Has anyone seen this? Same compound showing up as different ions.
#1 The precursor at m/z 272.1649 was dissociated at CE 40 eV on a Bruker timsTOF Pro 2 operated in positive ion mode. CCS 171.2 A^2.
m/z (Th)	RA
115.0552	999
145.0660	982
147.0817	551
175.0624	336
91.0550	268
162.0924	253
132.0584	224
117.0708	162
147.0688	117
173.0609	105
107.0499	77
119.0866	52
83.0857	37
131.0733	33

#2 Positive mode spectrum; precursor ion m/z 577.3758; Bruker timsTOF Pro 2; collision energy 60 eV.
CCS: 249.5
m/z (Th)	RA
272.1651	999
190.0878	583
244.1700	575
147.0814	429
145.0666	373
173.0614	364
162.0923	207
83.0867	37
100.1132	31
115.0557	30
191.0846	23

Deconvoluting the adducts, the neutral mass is 288.1842 from 272.1649 as [M+H-NH3]+; 288.1843 from 577.3758 as [2M+H]+.
Question: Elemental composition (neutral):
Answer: C17H24N2O2
Question: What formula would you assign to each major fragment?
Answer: from the [2M+H]+ precursor, 190.0878 C11H12NO2+; 173.0614 C11H9O2+; 162.0923 C10H12NO+; 147.0814 C10H11O+; 145.0666 C10H9O+
Question: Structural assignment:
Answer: C1(N)(C(=O)NC2CC(C)(C)C2)CCc2c(OC)cccc21
